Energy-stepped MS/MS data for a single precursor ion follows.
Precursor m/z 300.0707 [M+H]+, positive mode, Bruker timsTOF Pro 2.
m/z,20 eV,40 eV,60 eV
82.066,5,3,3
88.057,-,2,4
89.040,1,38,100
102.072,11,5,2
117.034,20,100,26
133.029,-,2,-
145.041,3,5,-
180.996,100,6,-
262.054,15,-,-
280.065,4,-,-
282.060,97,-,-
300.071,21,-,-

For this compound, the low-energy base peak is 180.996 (C8H5O3S+) and the high-energy base peak is 89.040 (C4H6FO+).
For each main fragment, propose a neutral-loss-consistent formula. 282.060 C13H13FNO3S+; 180.996 C8H5O3S+; 102.072 C5H9FN+; 89.040 C4H6FO+. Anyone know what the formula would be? C13H14FNO4S. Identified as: [1-(1-benzofuran-7-sulfonyl)-4-fluoropyrrolidin-2-yl]methanol. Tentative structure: C1C(F)CN(S(=O)(=O)c2cccc3ccoc23)C1CO.
